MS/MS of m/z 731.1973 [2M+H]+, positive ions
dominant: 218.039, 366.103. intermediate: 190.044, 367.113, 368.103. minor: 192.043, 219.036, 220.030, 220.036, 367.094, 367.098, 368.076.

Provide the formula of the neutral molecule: C18H15N5O2S
Q: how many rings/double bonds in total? 14
Identified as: 3-(2-methoxyphenyl)-5-{[(4-phenyl-4H-1,2,4-triazol-3-yl)sulfanyl]methyl}-1,2,4-oxadiazole
What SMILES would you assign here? COc1ccccc1-c1noc(CSc2nncn2-c2ccccc2)n1
Instrument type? Bruker timsTOF Pro 2
Which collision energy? stepped 20/40/60 eV
Collision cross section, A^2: 255.8
